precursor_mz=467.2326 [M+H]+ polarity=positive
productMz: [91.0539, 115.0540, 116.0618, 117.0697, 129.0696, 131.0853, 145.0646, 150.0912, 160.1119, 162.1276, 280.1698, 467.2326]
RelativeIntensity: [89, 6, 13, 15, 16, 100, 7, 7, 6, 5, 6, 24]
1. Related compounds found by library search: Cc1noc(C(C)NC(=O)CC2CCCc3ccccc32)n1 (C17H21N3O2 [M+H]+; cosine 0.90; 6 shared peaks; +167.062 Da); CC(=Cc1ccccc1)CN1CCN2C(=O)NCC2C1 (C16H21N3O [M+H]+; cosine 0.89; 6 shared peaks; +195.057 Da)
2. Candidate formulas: C14H36ClFN8O4S (+0.1 ppm), C30H30N2O3 (-0.7 ppm), C17H32ClF5N6O (+1.5 ppm), C13H34ClF2N10O2P (-1.5 ppm); 90 CHNOPSFCl formulas within 5 ppm
3. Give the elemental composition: C30H30N2O3
4. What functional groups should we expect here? amide, imide, benzene ring
5. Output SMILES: CN(C(=O)C1C2C3C=CC(C4C(=O)N(Cc5ccccc5)C(=O)C34)C12)C1CC(c2ccccc2)C1
6. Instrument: Orbitrap ID-X
7. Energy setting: NCE 20/30/60 merged
